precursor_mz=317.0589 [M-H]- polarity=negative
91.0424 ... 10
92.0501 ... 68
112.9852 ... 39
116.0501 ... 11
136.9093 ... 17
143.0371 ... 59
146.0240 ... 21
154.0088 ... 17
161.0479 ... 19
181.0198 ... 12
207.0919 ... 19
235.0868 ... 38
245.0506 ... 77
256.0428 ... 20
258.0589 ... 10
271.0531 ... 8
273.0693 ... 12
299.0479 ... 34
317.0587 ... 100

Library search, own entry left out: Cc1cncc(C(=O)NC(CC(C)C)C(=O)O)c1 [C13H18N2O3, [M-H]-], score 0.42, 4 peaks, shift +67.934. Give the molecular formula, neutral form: C15H14N2O4S. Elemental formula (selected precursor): C15H13N2O4S-. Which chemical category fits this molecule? Phenylpropanoids and polyketides > Cinnamic acids and derivatives. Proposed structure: O=C(C=Cc1cccc(S(=O)(=O)Nc2ccccc2)c1)NO. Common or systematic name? Belinostat. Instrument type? Orbitrap ID-X. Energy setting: 30% (normalized).
